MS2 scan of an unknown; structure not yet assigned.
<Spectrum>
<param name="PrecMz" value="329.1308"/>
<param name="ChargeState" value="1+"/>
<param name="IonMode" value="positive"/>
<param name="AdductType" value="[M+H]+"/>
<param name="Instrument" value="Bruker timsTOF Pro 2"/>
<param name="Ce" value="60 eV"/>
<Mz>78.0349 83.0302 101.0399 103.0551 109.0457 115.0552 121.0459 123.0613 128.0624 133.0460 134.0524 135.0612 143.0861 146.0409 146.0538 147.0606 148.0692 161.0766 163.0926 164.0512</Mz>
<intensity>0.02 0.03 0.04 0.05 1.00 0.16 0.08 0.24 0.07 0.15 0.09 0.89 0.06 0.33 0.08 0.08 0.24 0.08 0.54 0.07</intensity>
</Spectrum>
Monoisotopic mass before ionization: 328.1223
What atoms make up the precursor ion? C18H18FN2O3+
Assigned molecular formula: C18H17FN2O3
Canonical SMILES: CC1CC(c2ccc(F)cc2)CN1C(=O)c1ccc(C(=O)O)nc1
